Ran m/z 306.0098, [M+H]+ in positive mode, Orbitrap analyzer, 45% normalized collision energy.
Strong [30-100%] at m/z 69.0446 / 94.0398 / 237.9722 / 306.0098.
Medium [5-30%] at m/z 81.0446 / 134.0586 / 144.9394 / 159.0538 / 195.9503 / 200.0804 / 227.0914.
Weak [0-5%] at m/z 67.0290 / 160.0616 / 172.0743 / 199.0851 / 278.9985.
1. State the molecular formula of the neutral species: C10H8BrN7
2. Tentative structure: c1(N)nc(-n2cccn2)nc(-n2cccn2)c1Br
3. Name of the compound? Taminadenant
